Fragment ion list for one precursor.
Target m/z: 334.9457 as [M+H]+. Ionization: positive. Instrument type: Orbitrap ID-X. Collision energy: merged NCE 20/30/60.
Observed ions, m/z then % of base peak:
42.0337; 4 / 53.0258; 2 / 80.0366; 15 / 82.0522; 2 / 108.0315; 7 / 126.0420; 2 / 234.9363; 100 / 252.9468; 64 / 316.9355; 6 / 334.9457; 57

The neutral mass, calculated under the [M+H]+ assumption, is 334.9457 - 1.0073 = 333.9384 Da.
Elemental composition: C8H7IN4OS, -0.3 ppm, RDBE 7.
My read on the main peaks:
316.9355 C8H6IN4S+, loss of water (H2O)
234.9363 C5H4IN2O+, loss of C3H4N2S
108.0315 C5H4N2O+, loss of C3H4IN2S
80.0366 C4H4N2+, loss of C4H4IN2OS
Give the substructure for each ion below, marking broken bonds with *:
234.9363 *C(=O)c1nn(C)cc1I
108.0315 *C(=O)c1nn(C)cc1*
80.0366 *c1cn(C)nc1*
Candidate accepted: Cn1cc(I)c(C(=O)Nc2nccs2)n1, C8H7IN4OS.
